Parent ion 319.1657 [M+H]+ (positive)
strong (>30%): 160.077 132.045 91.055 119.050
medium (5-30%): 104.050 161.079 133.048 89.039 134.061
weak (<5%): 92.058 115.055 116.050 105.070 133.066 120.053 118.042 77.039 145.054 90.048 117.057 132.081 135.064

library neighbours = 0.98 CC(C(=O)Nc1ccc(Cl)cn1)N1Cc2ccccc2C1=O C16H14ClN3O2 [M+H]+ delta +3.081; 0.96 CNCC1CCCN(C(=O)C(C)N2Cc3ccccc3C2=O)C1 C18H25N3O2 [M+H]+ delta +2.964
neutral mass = 318.1580
formula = C17H22N2O4
precursor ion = C17H23N2O4+
fragments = 160.077 C10H10NO+, 134.061 C8H8NO+, 132.045 C8H6NO+, 119.050 C8H7O+, 115.055 C9H7+, 104.050 C7H6N+, 91.055 C7H7+, 89.039 C7H5+
rdbe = 8
smiles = CC(C)CC(NC(=O)C(C)N1Cc2ccccc2C1=O)C(=O)O
instrument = Bruker timsTOF Pro 2
collision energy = 60 eV
ccs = 263.3
